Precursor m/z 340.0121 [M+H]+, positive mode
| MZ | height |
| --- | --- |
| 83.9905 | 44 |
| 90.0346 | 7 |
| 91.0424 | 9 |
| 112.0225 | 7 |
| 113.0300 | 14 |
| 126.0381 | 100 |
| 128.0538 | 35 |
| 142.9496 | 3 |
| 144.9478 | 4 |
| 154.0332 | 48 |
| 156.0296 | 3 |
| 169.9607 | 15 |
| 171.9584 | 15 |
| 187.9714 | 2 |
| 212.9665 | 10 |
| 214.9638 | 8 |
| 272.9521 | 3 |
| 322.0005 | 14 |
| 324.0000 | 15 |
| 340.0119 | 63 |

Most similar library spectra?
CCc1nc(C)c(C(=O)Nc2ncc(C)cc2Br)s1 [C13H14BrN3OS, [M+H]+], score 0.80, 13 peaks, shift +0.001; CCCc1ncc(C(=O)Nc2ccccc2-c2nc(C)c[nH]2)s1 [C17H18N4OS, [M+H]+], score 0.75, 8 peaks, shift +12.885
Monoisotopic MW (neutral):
339.0041
From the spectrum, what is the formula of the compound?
C13H14BrN3OS
Which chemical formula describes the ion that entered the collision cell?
C13H15BrN3OS+
What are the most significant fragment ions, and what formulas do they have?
322.0005 C13H13BrN3S+, 212.9665 C7H6BrN2O+, 169.9607 C6H5BrN+, 154.0332 C7H8NOS+, 128.0538 C6H10NS+, 126.0381 C6H8NS+, 113.0300 C5H7NS+, 83.9905 C3H2NS+
double_bond_equivalents:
8
Propose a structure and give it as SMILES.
c1(NC(=O)c2cnc(C(C)C)s2)ncc(C)cc1Br
Instrument:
Bruker timsTOF Pro 2
Collision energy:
20/40/60 eV combined
Collision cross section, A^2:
169.1
